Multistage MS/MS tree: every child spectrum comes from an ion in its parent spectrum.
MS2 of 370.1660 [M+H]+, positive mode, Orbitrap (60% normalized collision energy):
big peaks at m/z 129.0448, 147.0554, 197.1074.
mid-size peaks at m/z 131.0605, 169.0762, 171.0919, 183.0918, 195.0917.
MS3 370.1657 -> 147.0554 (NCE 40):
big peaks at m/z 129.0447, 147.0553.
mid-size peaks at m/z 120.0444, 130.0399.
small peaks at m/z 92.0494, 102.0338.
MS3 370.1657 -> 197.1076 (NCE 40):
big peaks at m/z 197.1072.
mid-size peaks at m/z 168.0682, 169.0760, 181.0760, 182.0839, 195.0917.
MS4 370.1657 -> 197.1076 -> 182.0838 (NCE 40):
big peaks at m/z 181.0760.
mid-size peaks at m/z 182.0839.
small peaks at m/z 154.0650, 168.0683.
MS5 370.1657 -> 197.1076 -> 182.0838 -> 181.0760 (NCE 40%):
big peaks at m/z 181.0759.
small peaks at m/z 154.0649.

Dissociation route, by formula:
C22H20N5O+ -(C9H7N3O)-> C13H13N2+ -(CH3)-> C12H10N2+ -(H)-> C12H9N2+
{"formula": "C22H19N5O", "smiles": "O=C(c1cnc2ccccc2n1)N1CCC(c2ccc3cccnc3n2)CC1"}
